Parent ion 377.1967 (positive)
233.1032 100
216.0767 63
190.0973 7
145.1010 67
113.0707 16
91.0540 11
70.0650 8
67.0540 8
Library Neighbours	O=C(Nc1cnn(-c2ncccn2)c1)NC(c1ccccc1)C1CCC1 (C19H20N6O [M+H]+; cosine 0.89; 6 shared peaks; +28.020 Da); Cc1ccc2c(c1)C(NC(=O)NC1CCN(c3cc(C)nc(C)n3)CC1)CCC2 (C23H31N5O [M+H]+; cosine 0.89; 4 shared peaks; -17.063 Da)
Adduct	[M+H]+
Neutral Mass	376.1899
Candidate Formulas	C22H24N4O2 (-1.3 ppm), C15H21FN10O (+2.8 ppm), C15H30F2O8 (-3.9 ppm), C18H33Cl2F3 (-4.6 ppm); 34 CHNOPSFCl formulas within 5 ppm
Formula	C22H24N4O2
Diagnostic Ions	91.0540 = benzyl/tropylium, 70.0650 = pyrrolinium (proline/pyrrolidine immonium)
Groups	nitrile, urea, benzene ring, pyridine, pyrrolidine
Smiles	N#Cc1ccc(OC2CCN(C(=O)NC(c3ccccc3)C3CCC3)C2)nc1
Instrument	Orbitrap ID-X
Collision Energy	15% (normalized)
